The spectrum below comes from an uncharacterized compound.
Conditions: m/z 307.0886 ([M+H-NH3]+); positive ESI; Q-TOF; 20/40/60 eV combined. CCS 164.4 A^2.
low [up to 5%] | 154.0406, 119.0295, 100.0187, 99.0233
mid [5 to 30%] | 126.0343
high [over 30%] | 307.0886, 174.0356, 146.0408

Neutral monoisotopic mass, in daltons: 323.1070
PRECURSOR_FORMULA: C18H12FN2O2+
List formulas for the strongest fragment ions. 174.0356 C10H5FNO+; 146.0408 C9H5FN+; 126.0343 C9H4N+
Which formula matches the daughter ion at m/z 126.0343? C9H4N+
Which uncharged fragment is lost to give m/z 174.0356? C8H7NO
Which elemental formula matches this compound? C18H14FN3O2
Compute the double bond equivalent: 13
Detected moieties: amide, benzene ring, pyridine, aryl fluoride
Give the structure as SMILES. Cc1cccc(NC(=O)c2cc(F)cc3cccnc23)c1C(N)=O
